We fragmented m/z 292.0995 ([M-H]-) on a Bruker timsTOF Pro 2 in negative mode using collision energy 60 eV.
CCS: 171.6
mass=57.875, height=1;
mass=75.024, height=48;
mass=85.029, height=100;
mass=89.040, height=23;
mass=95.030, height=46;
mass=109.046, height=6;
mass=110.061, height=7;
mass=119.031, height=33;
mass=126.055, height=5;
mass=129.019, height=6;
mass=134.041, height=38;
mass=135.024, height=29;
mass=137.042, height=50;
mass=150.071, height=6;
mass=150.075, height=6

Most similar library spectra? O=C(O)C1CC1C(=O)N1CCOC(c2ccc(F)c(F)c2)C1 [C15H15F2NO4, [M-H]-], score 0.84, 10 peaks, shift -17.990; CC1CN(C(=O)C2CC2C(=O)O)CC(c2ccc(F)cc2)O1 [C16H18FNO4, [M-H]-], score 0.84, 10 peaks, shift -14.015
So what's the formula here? C15H16FNO4
Structure, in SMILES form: O=C(O)C1CC1C(=O)N1CCOC(c2cccc(F)c2)C1
